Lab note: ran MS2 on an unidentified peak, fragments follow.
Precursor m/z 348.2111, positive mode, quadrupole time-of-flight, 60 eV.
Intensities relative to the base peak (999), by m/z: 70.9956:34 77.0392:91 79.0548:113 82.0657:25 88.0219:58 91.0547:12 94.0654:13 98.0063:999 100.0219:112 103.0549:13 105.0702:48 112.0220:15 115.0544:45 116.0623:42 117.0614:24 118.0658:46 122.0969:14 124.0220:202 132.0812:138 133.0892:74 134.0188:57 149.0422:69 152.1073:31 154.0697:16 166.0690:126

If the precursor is [M+H]+, then M = 348.2111 - 1.0073 = 347.2038 Da.
Formula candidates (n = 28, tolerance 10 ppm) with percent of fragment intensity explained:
C16H30FN3O2S -1.3 ppm, 81%
C19H29N3OS +2.0 ppm, 94%
C17H34NO2PS -2.8 ppm, 82%
C12H26FN9S +6.4 ppm, 91%
C16H33N3OS2 -7.7 ppm, 58%
Looks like C19H29N3OS is the answer: fragments fit, +2.0 ppm, RDBE 7.
Explaining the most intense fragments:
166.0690 C9H12NS+, loss of C10H18N2O
132.0812 C9H10N+, loss of C10H20N2OS
124.0220 C6H6NS+, loss of C13H24N2O
98.0063 C4H4NS+, loss of C15H26N2O
79.0548 C6H7+, loss of C13H23N3OS
All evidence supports C19H29N3OS with the connectivity O=C1CCCCN1C1CCN(Cc2cnc(C3CCCC3)s2)CC1.
